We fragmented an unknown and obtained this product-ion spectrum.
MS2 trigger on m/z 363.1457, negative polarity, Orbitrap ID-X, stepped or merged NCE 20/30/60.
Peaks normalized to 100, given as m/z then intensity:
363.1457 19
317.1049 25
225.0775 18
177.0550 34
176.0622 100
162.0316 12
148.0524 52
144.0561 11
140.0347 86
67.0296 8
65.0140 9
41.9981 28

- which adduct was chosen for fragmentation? [M-H]-
- Neutral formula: C20H20N4O3
- What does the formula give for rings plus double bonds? 13
- Which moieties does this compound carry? amide, methoxy, benzene ring, pyridine, imidazole
- Resolved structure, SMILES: O(C)c1ccc2c(c1)CC(C(=O)NCc1ccnc(-n3ccnc3)c1)CO2
